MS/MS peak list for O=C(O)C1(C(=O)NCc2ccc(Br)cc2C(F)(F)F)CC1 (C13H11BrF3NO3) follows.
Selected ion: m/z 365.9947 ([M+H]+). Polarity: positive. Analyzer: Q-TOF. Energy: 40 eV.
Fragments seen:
strong (>30%): 236.9527 [C8H5BrF3+]
medium (5-30%): 113.0232 [C5H5O3+] 95.0129 [C5H3O2+]
weak (<5%): 97.0286 [C5H5O2+] 214.9512 213.9672 186.9555 [C7H5BrF+]
CCS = 168.4
